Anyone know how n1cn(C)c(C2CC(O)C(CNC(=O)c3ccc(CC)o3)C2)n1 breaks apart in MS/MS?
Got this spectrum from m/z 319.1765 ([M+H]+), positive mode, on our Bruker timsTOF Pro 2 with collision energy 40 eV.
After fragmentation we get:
M/Z,I(rel),Ion
79.0555,48,C6H7+
84.0568,67,C3H6N3+
97.0651,24,C6H9O+
123.0452,999,C7H7O2+
134.0718,22,C7H8N3+
140.0719,22,C7H10NO2+
146.0722,34,C8H8N3+
147.0801,128,
150.1028,30,C8H12N3+
160.0879,30,C9H10N3+
162.1033,905,C9H12N3+
200.1086,27,C13H14NO+
205.1093,178,C10H13N4O+
283.1569,29,C16H19N4O+
CCS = 178.2
